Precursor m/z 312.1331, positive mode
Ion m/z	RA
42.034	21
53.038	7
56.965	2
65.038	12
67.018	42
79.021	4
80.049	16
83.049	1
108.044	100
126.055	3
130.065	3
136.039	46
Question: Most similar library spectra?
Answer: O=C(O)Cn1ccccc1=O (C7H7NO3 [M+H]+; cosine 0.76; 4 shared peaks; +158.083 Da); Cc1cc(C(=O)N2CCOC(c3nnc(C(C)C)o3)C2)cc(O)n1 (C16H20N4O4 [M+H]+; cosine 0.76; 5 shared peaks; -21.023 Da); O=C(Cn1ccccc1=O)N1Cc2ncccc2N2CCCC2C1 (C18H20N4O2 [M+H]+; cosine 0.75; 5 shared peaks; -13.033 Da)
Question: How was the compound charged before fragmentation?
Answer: [M+H]+
Question: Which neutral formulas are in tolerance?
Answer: C11H18N7O2P (-0.4 ppm), C17H17N3O3 (-3.8 ppm), C10H22N3O6P (+3.9 ppm), C15H16F3N3O (+4.1 ppm), C13H13N9O (+4.9 ppm); 20 CHNOPSFCl formulas within 5 ppm
Question: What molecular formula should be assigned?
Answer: C17H17N3O3
Question: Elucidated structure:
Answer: Cc1cc(C(=O)N2Cc3ccccc3CC2C(N)=O)cc(=O)[nH]1
Question: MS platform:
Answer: Orbitrap ID-X
Question: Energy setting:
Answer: 60% (normalized)
